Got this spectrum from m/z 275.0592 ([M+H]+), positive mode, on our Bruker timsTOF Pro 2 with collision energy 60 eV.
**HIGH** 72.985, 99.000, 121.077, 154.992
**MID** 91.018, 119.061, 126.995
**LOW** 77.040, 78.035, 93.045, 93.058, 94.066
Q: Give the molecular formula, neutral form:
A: C14H11ClN2O2
Q: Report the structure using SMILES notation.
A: C1CN(C(=O)c2ccc(O)c(Cl)c2)c2ccncc21
